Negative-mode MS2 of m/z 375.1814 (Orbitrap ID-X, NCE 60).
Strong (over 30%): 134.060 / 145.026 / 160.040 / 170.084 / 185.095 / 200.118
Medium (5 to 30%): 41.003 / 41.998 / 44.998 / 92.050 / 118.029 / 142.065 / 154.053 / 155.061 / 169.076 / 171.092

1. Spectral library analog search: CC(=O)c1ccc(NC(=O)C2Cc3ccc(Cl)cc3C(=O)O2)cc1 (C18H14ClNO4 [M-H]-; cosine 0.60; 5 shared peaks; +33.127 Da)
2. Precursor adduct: [M-H]-
3. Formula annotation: C22H24N4O2
4. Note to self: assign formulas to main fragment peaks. 200.118 C12H14N3-; 185.095 C11H11N3-; 170.084 C11H10N2-; 160.040 C9H6NO2-; 154.053 C10H6N2-; 142.065 C10H8N-; 134.060 C8H8NO-; 41.998 CNO-
5. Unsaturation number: 13
6. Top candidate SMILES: CC(=O)c1cccc(NC(=O)Cn2cc(-c3ccc(C)cc3)c(N(C)C)n2)c1
